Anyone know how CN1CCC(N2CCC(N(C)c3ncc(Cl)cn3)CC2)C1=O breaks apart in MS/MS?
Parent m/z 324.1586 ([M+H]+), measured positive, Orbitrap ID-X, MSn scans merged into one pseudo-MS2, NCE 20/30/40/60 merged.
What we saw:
BIG PEAKS (30-100%): [58.065 [C3H8N+]	99.091 [C5H11N2+]	127.086 [C6H11N2O+]	181.134 [C10H17N2O+]]
MID-SIZE PEAKS (5-30%): [44.049 [C2H6N+]	56.049 [C3H6N+]	110.096 [C7H12N+]	324.158 [C15H23ClN5O+]]
